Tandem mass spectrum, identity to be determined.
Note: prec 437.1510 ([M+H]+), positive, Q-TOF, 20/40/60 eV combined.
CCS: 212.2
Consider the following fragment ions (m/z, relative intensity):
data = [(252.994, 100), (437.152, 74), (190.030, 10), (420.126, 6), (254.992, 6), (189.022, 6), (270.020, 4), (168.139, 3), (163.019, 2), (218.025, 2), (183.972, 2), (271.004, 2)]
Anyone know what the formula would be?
C21H26Cl2N4O2
Identified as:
2-{1-[1-(3,4-dichlorophenyl)-5-methyl-1H-pyrazole-3-carbonyl]piperidin-4-yl}oxan-3-amine
Tentative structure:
Clc1cc(-n2nc(C(=O)N3CCC(C4OCCCC4N)CC3)cc2C)ccc1Cl
